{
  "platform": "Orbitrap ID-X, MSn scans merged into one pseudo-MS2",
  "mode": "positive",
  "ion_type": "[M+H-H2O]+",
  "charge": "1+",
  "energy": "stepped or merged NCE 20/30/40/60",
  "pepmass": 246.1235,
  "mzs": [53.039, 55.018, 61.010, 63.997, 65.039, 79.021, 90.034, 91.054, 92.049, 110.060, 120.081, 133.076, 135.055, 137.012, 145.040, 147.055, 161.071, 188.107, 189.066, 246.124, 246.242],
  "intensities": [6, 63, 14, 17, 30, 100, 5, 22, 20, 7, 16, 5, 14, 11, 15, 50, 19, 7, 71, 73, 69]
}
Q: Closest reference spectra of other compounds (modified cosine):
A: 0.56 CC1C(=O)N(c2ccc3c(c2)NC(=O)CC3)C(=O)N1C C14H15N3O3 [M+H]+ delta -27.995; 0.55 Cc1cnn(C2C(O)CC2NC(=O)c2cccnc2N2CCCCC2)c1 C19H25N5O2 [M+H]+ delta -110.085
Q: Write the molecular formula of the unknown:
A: C13H17N3O3
Q: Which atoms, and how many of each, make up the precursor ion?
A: C13H16N3O2+
Q: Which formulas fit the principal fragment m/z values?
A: 189.066 C10H9N2O2+, 161.071 C9H9N2O+, 147.055 C8H7N2O+, 92.049 C6H6N+, 55.018 C3H3O+
Q: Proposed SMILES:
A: Cn1nccc1C1C(C(=O)O)CCC(=O)N1C1CC1
